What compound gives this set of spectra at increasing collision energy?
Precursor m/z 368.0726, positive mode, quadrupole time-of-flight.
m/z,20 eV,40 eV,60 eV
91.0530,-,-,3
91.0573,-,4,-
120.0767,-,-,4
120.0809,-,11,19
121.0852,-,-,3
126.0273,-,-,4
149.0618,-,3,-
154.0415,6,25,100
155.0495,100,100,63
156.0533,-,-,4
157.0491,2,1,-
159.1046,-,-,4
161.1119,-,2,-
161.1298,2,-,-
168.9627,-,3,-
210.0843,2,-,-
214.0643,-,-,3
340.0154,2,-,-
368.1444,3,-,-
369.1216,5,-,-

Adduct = [M+H]+
Formula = C17H18ClNO4S
Smiles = COC(=O)Cc1cccc(S(=O)(=O)N(C)c2ccc(C)c(Cl)c2)c1
